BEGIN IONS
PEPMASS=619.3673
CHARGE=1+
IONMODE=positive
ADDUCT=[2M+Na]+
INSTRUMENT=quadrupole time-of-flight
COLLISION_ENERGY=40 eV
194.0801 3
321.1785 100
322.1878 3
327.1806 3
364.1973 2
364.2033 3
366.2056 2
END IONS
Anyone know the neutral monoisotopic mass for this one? 298.1893. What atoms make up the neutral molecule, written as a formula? C15H26N2O4. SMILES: COCC1(C(=O)O)CCCN1CC(=O)N1CCCCCC1.
